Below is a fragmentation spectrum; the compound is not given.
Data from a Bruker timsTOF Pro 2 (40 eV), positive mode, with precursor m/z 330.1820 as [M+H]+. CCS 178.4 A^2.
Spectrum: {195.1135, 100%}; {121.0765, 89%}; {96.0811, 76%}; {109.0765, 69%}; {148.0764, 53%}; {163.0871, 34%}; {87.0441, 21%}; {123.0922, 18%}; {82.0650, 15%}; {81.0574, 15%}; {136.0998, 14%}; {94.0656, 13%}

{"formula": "C18H23N3O3", "smiles": "COC(=O)CCn1nc(C)c(CN2CCOc3ccccc32)c1C", "name": "methyl 3-{4-[(3,4-dihydro-2H-1,4-benzoxazin-4-yl)methyl]-3,5-dimethyl-1H-pyrazol-1-yl}propanoate"}
